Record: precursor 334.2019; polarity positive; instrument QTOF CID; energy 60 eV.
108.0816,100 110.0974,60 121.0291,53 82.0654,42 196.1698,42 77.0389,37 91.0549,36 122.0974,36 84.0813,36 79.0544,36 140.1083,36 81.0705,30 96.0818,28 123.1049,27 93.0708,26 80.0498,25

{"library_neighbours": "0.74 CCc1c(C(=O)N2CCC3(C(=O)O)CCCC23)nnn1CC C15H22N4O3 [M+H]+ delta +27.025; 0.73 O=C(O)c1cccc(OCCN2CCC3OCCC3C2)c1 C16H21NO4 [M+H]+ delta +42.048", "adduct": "[M+H]+", "formula": "C19H27NO4", "fragments": "196.1698 C12H22NO+, 121.0291 C7H5O2+, 110.0974 C7H12N+, 108.0816 C7H10N+, 82.0654 C5H8N+", "rdbe": "7", "smiles": "O=C(O)c1ccccc1OCCN1CCC(C2CCCCO2)CC1"}
